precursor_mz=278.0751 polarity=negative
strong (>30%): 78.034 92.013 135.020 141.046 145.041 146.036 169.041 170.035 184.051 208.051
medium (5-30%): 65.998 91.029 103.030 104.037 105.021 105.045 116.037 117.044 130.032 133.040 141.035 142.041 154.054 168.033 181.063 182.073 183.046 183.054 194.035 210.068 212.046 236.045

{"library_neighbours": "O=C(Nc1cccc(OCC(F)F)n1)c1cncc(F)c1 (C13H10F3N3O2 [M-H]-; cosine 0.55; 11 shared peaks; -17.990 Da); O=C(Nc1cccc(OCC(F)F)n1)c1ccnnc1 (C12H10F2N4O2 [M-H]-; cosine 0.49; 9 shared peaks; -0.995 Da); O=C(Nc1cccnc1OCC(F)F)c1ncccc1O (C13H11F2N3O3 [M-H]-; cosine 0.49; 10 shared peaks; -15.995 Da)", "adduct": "[M-H]-", "formula": "C13H11F2N3O2", "precursor_ion": "C13H10F2N3O2-", "groups": "amide, pyridine", "name": "N-[6-(2,2-difluoroethoxy)pyridin-2-yl]pyridine-4-carboxamide", "smiles": "O=C(Nc1cccc(OCC(F)F)n1)c1ccncc1", "instrument": "Bruker timsTOF Pro 2", "collision_energy": "60 eV", "ccs": "160.4"}
